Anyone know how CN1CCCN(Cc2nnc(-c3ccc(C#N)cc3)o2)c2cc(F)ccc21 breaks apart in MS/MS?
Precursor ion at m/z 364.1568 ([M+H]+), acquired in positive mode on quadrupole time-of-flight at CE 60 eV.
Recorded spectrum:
Peak m/z & relative abundance \\
165.083 & 100 \\
151.067 & 22 \\
150.059 & 11 \\
124.056 & 10 \\
177.083 & 9 \\
163.067 & 6 \\
149.052 & 2 \\
162.072 & 2 \\
